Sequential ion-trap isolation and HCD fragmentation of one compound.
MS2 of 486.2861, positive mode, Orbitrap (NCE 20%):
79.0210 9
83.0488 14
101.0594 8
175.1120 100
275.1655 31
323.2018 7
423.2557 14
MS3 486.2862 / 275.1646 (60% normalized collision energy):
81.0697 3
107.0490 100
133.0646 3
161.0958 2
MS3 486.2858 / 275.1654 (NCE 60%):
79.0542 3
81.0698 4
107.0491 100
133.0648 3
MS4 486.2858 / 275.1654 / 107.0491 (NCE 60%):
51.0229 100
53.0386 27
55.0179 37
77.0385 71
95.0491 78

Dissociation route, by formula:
C28H40NO6+, minus C11H17NO3 gives C17H23O3+
C28H40NO6+, minus C11H17NO3 gives C17H23O3+
Adduct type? [M+NH4]+
Which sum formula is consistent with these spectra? C28H36O6
Which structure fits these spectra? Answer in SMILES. CCC(C)(Oc1ccc(C2(c3ccc(OC(C)(CC)C(=O)O)cc3)CCCCC2)cc1)C(=O)O
What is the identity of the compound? clinofibrate
